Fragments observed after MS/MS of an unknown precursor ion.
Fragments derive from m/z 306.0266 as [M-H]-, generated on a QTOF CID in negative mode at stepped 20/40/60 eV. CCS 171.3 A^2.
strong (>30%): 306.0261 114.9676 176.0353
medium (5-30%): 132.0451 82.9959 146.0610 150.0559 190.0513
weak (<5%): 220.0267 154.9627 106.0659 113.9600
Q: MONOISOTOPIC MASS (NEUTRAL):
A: 307.0337
Q: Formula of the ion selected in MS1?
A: C14H12NO3S2-
Q: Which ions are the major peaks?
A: 176.0353 C9H6NO3-; 146.0610 C9H8NO-; 132.0451 C8H6NO-; 114.9676 C4H3S2-; 82.9959 C4H3S-
Q: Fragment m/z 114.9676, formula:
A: C4H3S2-
Q: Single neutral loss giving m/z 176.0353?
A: C5H6S2
Q: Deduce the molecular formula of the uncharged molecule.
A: C14H13NO3S2
Q: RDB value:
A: 9
Q: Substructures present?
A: carboxylic acid; amide; thioether; benzene ring; thiophene
Q: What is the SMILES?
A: c1(C(=O)O)ccc(NC(=O)CSc2cccs2)c(C)c1
Q: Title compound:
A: 3-methyl-4-[2-(thiophen-2-ylsulfanyl)acetamido]benzoic acid
